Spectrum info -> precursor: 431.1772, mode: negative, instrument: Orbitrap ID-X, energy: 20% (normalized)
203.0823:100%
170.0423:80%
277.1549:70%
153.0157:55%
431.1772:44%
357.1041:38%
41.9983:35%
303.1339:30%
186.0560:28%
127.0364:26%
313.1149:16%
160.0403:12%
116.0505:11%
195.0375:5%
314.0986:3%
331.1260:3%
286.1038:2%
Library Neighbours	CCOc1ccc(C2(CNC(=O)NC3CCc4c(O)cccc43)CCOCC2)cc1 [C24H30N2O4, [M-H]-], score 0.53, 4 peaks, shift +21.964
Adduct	[M-H]-
Candidate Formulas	C21H34ClFN2S2 (+2.0 ppm), C23H26F2N2O4 (-3.7 ppm), C11H26F2N10O4S (+4.0 ppm); 84 CHNOPSFCl formulas within 5 ppm
Formula	C23H26F2N2O4
Diagnostic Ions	41.9983 = cyanate
Class	Carboxylic acids and derivatives / Amino acids, peptides, and analogues
Smiles	CC(NC(=O)Cc1cc(F)cc(F)c1)C(=O)NC(C(=O)OC(C)(C)C)c1ccccc1
Name	dapt
